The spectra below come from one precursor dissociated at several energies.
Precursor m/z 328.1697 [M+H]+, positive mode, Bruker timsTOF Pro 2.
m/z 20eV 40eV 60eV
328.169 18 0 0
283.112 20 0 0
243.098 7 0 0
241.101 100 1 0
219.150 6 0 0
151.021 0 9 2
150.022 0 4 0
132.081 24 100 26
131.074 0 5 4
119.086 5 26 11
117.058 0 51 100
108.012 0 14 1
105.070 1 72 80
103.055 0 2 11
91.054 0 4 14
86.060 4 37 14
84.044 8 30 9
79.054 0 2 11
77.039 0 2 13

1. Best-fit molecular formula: C15H25N3O3S
2. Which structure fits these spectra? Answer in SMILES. Cc1ccc(C(CNS(=O)(=O)N2CCOCC2)N(C)C)cc1
3. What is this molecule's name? N-[2-(dimethylamino)-2-(4-methylphenyl)ethyl]morpholine-4-sulfonamide
